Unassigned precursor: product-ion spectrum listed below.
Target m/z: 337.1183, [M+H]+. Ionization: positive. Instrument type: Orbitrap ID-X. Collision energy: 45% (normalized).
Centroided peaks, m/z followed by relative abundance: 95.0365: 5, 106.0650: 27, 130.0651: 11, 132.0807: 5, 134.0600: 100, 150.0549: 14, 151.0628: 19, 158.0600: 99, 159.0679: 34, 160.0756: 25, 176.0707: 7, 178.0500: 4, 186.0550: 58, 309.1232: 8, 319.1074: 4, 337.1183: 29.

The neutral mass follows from [M+H]+ as 337.1183 - 1.0073 = 336.1110 Da.
How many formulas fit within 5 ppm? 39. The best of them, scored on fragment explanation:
C19H16N2O4 0.0 ppm, 100%
C9H14F2N8O4 +1.2 ppm, 100%
C14H17ClN6O2 +2.6 ppm, 100%
C13H17N6O3P +3.1 ppm, 98%
Tied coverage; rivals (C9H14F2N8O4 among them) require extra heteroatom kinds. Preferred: C19H16N2O4, 0.0 ppm, RDBE 13.
Subformula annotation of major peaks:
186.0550 C11H8NO2+, loss of C8H9NO2
159.0679 C10H9NO+, loss of C9H8NO3
158.0600 C10H8NO+, loss of C9H9NO3
134.0600 C8H8NO+, loss of C11H9NO3
106.0650 C7H8N+, loss of C12H9NO4
Matched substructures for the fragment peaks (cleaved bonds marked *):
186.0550 *C(=O)c1cc(=O)n(C)c2ccccc12
159.0679 *c1cc(=O)n(C)c2ccccc12
158.0600 *c1cc(=O)n(C)c2ccccc12
Pretty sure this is CeMMEC13, C19H16N2O4, SMILES Cn1c(=O)cc(C(=O)Nc2ccc3c(c2)OCCO3)c2ccccc21.
Heads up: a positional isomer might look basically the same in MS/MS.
